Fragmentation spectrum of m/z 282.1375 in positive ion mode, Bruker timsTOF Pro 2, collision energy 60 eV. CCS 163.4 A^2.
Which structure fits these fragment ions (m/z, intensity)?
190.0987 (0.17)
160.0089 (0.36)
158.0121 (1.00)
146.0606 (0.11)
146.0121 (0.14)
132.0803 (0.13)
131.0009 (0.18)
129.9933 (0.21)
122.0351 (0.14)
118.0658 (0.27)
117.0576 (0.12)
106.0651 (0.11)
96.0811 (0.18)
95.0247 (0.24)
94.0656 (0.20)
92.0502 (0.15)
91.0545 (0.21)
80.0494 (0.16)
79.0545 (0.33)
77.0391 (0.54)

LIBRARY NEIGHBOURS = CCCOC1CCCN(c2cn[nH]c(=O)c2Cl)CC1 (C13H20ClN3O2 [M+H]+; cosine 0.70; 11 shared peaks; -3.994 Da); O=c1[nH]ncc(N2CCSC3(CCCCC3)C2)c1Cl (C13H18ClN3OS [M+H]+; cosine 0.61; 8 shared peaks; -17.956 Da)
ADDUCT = [M+H]+
CANDIDATE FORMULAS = C9H17F2N5O3 (+1.0 ppm), C14H20ClN3O (+2.6 ppm), C12H19N5OS (-2.9 ppm), C12H16FN5O2 (+5.1 ppm), C17H16FN3 (-9.3 ppm); 21 CHNOPSFCl formulas within 10 ppm
FORMULA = C14H20ClN3O
FRAGMENTS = 158.0121 C5H5ClN3O+; 131.0009 C4H4ClN2O+; 129.9933 C4H3ClN2O+; 96.0811 C6H10N+; 95.0247 C4H3N2O+; 94.0656 C6H8N+; 79.0545 C6H7+; 77.0391 C6H5+
GROUPS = aryl chloride
SMILES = C=C1CCN(c2cnn(C(C)(C)C)c(=O)c2Cl)CC1
